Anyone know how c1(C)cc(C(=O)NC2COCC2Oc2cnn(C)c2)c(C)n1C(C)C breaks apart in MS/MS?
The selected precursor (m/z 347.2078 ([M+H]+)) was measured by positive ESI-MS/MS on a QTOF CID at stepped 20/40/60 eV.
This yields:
[81.057 2];
[94.065 5];
[96.081 10];
[122.060 65];
[138.128 13];
[164.107 100];
[233.164 2];
[347.208 9]
Collision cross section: 182.2
